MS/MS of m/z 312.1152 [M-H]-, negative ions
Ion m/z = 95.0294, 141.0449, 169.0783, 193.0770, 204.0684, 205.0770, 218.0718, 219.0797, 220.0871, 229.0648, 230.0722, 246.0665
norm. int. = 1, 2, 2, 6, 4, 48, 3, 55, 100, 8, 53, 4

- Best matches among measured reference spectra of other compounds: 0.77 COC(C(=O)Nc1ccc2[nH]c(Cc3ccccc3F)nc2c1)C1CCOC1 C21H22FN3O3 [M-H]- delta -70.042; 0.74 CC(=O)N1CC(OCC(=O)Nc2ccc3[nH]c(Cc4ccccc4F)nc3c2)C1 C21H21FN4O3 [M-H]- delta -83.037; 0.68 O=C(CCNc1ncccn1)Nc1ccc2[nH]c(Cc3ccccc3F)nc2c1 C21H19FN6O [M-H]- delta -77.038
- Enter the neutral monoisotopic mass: 313.1227
- Which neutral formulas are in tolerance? C17H16FN3O2 (-0.6 ppm), C10H16FN9S (-2.8 ppm), C12H19N5O3S (+5.2 ppm), C9H23N5O3S2 (-5.6 ppm), C16H21ClFNO2 (-6.4 ppm); 35 CHNOPSFCl formulas within 10 ppm
- What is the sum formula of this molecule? C17H16FN3O2
- Formula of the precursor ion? C17H15FN3O2-
- How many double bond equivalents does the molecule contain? 11
- Report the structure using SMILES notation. c1cccc(F)c1Cc1nc2cc(NC(=O)C(C)O)ccc2[nH]1
- MS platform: Bruker timsTOF Pro 2
- Energy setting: 60 eV
- Collision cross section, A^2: 177.0
